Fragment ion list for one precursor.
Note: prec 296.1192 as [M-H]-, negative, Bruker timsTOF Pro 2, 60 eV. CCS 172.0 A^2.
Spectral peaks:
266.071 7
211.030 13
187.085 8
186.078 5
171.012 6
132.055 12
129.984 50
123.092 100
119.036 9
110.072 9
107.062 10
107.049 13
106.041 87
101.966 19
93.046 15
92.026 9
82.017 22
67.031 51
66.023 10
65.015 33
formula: C12H19N5O2S
smiles: Cc1cc(NS(=O)(=O)c2cnn(C(C)(C)C)c2)n(C)n1
